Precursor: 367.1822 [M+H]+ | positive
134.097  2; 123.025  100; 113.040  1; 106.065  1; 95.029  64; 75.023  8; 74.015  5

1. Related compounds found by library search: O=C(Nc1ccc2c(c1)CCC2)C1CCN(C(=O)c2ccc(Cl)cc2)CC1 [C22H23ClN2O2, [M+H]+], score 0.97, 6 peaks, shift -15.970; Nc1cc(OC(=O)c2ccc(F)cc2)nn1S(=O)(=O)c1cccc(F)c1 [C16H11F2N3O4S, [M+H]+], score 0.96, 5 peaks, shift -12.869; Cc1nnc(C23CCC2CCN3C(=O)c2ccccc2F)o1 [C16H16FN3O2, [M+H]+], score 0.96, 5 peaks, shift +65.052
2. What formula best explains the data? C22H23FN2O2
3. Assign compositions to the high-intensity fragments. 123.025 C7H4FO+, 95.029 C6H4F+, 75.023 C6H3+, 74.015 C6H2+
4. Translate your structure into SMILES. O=C(Nc1ccc2c(c1)CCC2)C1CCN(C(=O)c2ccc(F)cc2)CC1
5. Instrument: Bruker timsTOF Pro 2
6. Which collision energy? 60 eV
7. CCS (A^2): 194.3
